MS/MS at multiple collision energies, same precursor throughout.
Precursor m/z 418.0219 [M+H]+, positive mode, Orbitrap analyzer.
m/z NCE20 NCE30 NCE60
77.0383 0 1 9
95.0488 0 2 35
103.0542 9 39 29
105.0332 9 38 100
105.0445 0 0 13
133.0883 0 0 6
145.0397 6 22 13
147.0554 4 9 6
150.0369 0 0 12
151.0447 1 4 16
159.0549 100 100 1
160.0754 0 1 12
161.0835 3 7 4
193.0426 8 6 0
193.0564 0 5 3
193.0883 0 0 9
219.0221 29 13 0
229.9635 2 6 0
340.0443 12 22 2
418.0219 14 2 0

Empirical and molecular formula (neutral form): C18H16BrN3O2S
Identify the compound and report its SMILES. Cc1cc(Br)cc(C)c1NC(=O)Cn1nc(-c2ccccc2)oc1=S
